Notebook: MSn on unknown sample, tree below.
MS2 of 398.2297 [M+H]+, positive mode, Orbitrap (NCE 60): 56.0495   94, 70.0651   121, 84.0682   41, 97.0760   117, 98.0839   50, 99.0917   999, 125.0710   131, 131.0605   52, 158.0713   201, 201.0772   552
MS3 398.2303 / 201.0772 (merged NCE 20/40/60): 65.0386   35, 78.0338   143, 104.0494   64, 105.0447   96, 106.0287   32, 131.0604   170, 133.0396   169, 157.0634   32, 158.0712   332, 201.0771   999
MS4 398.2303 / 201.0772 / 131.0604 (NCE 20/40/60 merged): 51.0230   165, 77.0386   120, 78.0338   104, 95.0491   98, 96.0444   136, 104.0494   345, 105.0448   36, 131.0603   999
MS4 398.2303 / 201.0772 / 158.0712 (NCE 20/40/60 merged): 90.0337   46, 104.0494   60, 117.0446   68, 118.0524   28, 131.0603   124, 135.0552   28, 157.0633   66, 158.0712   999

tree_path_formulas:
C20H28N7O2+, minus C10H19N3O gives C10H9N4O+, minus CHNO gives C9H8N3+
1. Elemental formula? C20H27N7O2
2. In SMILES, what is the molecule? O=C(CN1CCN(C(=O)NCc2cccnc2-n2ccnc2)CC1)N1CCCC1
